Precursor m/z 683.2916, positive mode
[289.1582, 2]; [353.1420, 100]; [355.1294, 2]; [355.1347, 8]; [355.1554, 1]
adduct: [2M+Na]+
neutral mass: 330.1514
formula: C17H22N4OS
instrument: Bruker timsTOF Pro 2
collision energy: 20 eV
ccs: 278.2
